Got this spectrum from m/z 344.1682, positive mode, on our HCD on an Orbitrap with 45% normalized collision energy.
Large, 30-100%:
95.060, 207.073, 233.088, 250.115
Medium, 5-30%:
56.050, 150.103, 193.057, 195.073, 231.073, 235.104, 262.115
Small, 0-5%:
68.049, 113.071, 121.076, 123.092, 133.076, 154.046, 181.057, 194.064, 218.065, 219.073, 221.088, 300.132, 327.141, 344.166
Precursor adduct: [M+H]+
From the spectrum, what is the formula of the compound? C18H19F2N5
Peak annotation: 250.115 C13H14F2N3+, 233.088 C13H11F2N2+, 207.073 C11H9F2N2+, 195.073 C10H9F2N2+, 193.057 C10H7F2N2+, 150.103 C8H12N3+, 95.060 C5H7N2+, 56.050 C3H6N+
Putative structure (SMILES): Cc1cn[nH]c1CNC1CCc2nc(-c3ccc(F)cc3F)cn2C1
